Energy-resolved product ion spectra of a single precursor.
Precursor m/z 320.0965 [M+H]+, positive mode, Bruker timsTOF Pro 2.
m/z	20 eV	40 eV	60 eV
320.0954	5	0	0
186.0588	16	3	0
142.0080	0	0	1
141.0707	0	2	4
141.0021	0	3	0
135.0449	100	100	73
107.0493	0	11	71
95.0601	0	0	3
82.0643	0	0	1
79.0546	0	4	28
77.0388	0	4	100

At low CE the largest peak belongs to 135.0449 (C8H7O2+); by high CE, 77.0388 (C6H5+) is largest.
From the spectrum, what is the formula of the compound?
C16H17NO4S
Please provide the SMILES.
Cc1ccc(C(=O)NCCS(=O)(=O)c2ccccc2)c(O)c1
